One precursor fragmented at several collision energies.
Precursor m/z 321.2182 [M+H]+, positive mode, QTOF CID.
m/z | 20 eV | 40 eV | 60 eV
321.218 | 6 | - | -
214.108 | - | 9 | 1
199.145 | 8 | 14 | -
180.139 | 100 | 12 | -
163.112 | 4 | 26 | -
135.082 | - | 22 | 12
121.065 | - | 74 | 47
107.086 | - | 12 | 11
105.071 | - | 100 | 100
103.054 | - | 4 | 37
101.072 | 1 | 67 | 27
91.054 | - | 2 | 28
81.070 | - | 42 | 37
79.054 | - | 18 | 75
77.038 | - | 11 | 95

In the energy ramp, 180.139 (C11H18NO+) starts as the base peak and 105.071 (C8H9+) ends as it.
Fragments	199.145 C10H19N2O2+; 180.139 C11H18NO+; 163.112 C11H15O+; 135.082 C9H11O+; 121.065 C8H9O+; 107.086 C8H11+; 105.071 C8H9+; 103.054 C8H7+
Formula	C18H28N2O3
Smiles	c1cc(C)c(OCC(C)NC(=O)NC2CCC(O)CC2)c(C)c1
